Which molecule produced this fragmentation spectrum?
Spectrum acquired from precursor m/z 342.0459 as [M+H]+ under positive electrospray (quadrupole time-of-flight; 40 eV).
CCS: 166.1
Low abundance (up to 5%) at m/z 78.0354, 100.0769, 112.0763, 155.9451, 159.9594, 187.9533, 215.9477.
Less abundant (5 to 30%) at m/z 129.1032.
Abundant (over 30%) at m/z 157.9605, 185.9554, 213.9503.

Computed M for [M+H]+: 342.0459 - 1.0073 = 341.0386
Elemental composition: C13H16BrN3O3, +3.3 ppm, RDBE 7.
Peak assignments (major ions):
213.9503 C7H5BrNO2+, loss of C6H12N2O
185.9554 C6H5BrNO+, loss of C7H12N2O2
157.9605 C5H5BrN+, loss of C8H12N2O3
129.1032 C6H13N2O+, loss of C7H4BrNO2
Interpreted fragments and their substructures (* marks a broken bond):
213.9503 *C(=O)Cn1cc(Br)ccc1=O
185.9554 *Cn1cc(Br)ccc1=O
129.1032 *N1CCOC2CNCC21
ID: O=C(Cn1cc(Br)ccc1=O)N1CCOC2CNCC21  FORMULA: C13H16BrN3O3
Because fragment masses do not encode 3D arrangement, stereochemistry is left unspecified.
